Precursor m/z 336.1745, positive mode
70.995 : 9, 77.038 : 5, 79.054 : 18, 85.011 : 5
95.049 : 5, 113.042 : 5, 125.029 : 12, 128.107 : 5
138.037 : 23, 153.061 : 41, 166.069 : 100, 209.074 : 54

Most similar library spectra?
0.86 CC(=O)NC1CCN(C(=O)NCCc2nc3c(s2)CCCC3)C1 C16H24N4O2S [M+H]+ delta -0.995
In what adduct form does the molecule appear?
[M+H]+
Give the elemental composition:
C17H25N3O2S
Write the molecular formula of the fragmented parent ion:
C17H26N3O2S+
Top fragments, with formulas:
209.074 C10H13N2OS+, 166.069 C9H12NS+, 153.061 C8H11NS+
Structure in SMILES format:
O=C(NCCc1nc2c(s1)CCCC2)N1CCC2(CCO2)CC1
Which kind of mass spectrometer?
Orbitrap ID-X, MSn scans merged into one pseudo-MS2
Energy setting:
NCE 20/30/40/60 merged
